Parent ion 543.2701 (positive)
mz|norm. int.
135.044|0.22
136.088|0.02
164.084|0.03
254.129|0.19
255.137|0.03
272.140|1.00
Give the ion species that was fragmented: [2M+H]+
What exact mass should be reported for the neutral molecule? 271.1321
Which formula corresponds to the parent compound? C15H17N3O2
What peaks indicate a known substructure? 135.044 = methylenedioxybenzyl or methoxybenzoyl
Assigned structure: COc1ccc(C(=O)Nc2[nH]nc(C3CC3)c2C)cc1
MS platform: Bruker timsTOF Pro 2
CE: 20/40/60 eV combined
Collision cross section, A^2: 248.1
